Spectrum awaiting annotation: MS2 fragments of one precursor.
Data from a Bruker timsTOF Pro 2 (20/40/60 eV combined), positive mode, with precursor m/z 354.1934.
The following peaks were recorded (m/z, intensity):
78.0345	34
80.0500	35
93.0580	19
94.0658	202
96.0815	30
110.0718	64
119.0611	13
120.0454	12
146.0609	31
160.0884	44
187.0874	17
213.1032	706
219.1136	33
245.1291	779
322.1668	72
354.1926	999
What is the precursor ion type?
[M+H]+
Suggest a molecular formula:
C19H23N5O2
Tentative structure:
c1(OCCN2CC(OC)CC2c2nc(C3CC3)n[nH]2)ccccc1C#N
